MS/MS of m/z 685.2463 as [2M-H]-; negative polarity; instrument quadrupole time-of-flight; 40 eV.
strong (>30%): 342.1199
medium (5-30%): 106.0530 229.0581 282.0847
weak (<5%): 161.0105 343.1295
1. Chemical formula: C14H16F3N5O2
2. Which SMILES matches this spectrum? c1c(C(=O)N2CC(OC)C(c3cn(C)nn3)C2)c[nH]c1C(F)(F)F
